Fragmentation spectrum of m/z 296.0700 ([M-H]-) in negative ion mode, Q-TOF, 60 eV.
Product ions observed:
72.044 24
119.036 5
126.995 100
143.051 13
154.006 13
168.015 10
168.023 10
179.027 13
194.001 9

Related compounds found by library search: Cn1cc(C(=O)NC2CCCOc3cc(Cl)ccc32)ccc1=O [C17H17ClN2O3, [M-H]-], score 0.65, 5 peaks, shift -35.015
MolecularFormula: C14H16ClNO4
Write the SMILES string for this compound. CC(C(=O)O)C(=O)NC1CCCOc2cc(Cl)ccc21
